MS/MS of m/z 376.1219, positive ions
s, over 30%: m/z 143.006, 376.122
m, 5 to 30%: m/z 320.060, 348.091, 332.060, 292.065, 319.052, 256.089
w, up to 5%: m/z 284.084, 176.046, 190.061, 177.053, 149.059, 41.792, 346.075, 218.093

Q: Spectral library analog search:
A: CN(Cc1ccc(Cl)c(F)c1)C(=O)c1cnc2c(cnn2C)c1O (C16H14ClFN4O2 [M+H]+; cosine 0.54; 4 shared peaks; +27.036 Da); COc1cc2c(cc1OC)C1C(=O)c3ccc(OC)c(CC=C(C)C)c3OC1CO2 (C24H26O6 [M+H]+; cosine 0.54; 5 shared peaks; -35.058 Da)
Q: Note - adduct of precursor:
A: [M+H]+
Q: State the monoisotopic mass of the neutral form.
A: 375.1150
Q: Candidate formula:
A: C19H19ClFN3O2
Q: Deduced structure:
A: CCOc1cc2ncnc(NCc3c(F)cccc3Cl)c2cc1OCC
Q: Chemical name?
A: N-(2-chloro-6-fluorobenzyl)-6,7-diethoxyquinazolin-4-amine
Q: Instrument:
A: Orbitrap ID-X
Q: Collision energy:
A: NCE 20/45/60 merged
